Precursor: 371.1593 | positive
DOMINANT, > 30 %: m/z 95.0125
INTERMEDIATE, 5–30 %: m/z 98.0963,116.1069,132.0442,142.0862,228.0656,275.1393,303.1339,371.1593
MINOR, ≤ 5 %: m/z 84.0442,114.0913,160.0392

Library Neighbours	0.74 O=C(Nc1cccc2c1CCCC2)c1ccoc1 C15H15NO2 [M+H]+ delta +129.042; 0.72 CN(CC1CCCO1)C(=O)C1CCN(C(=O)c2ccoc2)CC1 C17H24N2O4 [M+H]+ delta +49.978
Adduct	[M+H]+
Candidate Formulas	C14H23N6O4P (+0.5 ppm), C20H22N2O5 (-2.3 ppm), C20H28ClFOS (-3.6 ppm), C14H28Cl2N4O3 (-4.9 ppm); 44 CHNOPSFCl formulas within 5 ppm
Formula	C20H22N2O5
Precursor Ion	C20H23N2O5+
Smiles	c1coc(C(=O)N2CC(C(=O)N3CC(C)OC(C)C3)Oc3ccccc32)c1
Instrument	Orbitrap ID-X
Collision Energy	NCE 20/30/60 merged
